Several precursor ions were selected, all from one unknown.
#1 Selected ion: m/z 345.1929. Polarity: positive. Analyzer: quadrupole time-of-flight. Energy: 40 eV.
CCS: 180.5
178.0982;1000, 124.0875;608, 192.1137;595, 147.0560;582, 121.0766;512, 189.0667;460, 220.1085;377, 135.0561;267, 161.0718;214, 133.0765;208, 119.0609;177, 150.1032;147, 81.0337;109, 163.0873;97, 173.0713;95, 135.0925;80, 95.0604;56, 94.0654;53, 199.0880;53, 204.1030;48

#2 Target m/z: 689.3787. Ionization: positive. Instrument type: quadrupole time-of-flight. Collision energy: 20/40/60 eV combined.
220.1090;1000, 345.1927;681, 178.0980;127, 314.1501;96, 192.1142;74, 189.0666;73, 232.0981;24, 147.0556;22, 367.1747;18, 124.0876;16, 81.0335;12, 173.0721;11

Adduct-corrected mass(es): 344.1856 from 345.1929 as [M+H]+, 344.1857 from 689.3787 as [2M+H]+.
Formula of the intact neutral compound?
C18H24N4O3
Can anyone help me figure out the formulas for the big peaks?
from the [M+H]+ precursor, 192.1137 C10H14N3O+, 178.0982 C9H12N3O+, 147.0560 C8H7N2O+, 124.0875 C6H10N3+, 121.0766 C7H9N2+
Q: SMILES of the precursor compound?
CCN(Cc1ccoc1)C(=O)C1CCC(=O)N(C)C1c1cnn(C)c1
Best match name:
N-ethyl-N-[(furan-3-yl)methyl]-1-methyl-2-(1-methyl-1H-pyrazol-4-yl)-6-oxopiperidine-3-carboxamide
